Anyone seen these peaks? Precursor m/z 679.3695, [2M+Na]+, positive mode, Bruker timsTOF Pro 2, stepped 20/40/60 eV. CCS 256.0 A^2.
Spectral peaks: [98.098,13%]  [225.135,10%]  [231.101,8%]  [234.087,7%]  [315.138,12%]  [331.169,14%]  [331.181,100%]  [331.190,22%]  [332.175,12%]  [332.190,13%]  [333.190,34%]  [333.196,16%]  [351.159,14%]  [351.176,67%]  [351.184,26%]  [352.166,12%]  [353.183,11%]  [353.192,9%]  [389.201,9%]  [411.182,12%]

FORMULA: C18H24N4O2
FRAGMENTS: 98.098 C6H12N+
RDBE: 9
GROUPS: amide; nitrile; pyridine; piperidine
SMILES: Cc1cc(C)c(C#N)c(N2CCC(C3OCCC3C(N)=O)CC2)n1
NAME: (2R,3S)-2-[1-(3-cyano-4,6-dimethylpyridin-2-yl)piperidin-4-yl]oxolane-3-carboxamide
